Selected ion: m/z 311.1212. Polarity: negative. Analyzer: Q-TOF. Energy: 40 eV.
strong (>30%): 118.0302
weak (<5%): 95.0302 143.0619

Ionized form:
[M-H]-
Theoretical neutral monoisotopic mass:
312.1274
Formula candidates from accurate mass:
C15H18F2N2O3 (-0.2 ppm), C10H24N4O3S2 (-1.6 ppm), C18H17FN2O2 (+3.4 ppm), C13H17F5N2O (+7.6 ppm), C16H25O2PS (-9.0 ppm); 42 CHNOPSFCl formulas within 10 ppm
What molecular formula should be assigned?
C18H17FN2O2
Annotate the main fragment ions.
118.0302 C7H4NO-
Candidate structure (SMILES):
CC(Oc1cccc(C#N)c1)C(=O)NC(C)c1ccc(F)cc1
